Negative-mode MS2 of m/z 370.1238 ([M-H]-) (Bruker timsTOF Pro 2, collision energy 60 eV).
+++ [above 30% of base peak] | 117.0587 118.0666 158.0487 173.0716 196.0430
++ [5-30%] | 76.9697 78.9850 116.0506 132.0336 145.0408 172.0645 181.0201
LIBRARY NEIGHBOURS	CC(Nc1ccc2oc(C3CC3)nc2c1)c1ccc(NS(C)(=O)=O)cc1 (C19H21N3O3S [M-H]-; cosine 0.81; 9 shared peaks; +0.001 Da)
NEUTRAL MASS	371.1304
CANDIDATE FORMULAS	C12H21N9OS2 (+0.1 ppm), C11H23ClFN7O2S (+1.1 ppm), C19H21N3O3S (+1.9 ppm), C11H17N9O6 (+2.4 ppm), C13H22N7O2PS (+4.7 ppm); 95 CHNOPSFCl formulas within 10 ppm
FORMULA	C19H21N3O3S
PRECURSOR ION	C19H20N3O3S-
SMILES	CC(Nc1ccc2nc(C3CC3)oc2c1)c1ccc(NS(C)(=O)=O)cc1
